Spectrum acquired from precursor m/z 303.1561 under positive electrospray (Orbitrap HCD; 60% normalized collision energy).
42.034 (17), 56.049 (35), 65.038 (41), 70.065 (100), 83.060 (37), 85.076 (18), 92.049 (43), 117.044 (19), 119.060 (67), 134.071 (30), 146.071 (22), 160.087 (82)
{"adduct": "[M+H]+", "candidate_formulas": "C14H18N6O2 (-1.0 ppm), C19H20F2O (+2.0 ppm), C9H18F4N6O (+3.3 ppm), C11H19FN6O3 (-4.8 ppm); 13 CHNOPSFCl formulas within 5 ppm", "formula": "C14H18N6O2", "fragments": "85.076 C4H9N2+, 83.060 C4H7N2+, 70.065 C4H8N+, 56.049 C3H6N+, 42.034 C2H4N+", "name": "ethyl 4-(1-phenyl-1H-tetraazol-5-yl)-1-piperazinecarboxylate", "smiles": "CCOC(=O)N1CCN(c2nnnn2-c2ccccc2)CC1"}
